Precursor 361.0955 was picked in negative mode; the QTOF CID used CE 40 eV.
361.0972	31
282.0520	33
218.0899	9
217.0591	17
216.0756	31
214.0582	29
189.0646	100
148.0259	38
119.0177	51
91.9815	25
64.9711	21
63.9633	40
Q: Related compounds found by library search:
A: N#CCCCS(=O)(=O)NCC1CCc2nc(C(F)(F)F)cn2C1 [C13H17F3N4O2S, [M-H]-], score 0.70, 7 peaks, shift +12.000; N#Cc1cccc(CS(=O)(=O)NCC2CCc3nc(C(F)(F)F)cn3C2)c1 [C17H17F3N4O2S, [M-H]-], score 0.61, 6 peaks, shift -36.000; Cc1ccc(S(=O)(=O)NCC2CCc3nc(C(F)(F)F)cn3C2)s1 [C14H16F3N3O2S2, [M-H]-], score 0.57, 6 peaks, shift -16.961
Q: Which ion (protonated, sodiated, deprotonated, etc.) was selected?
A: [M-H]-
Q: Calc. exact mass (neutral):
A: 362.1024
Q: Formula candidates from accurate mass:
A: C14H17F3N4O2S (+1.0 ppm), C13H19ClF4N2O3 (+2.1 ppm), C17H22ClF2O2P (+3.8 ppm), C13H22ClF3N2O2S (-4.1 ppm), C17H19F4O2P (-8.6 ppm); 117 CHNOPSFCl formulas within 10 ppm
Q: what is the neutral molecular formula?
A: C14H17F3N4O2S
Q: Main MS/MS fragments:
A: 218.0899 C9H11F3N3-, 216.0756 C9H9F3N3-, 189.0646 C8H8F3N2-, 91.9815 CH2NO2S-, 64.9711 HO2S-, 63.9633 O2S-
Q: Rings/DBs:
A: 7
Q: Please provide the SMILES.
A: N#CC1(CS(=O)(=O)NCC2CCc3nc(C(F)(F)F)cn3C2)CC1
